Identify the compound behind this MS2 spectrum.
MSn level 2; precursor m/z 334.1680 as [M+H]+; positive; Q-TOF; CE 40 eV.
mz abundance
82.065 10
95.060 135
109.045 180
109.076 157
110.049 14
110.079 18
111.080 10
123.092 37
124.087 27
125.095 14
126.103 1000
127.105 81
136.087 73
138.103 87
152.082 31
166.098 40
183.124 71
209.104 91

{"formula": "C16H20FN5O2", "smiles": "Cc1nn(C)c(C)c1NC(=O)CNC(=O)NCc1ccc(F)cc1"}
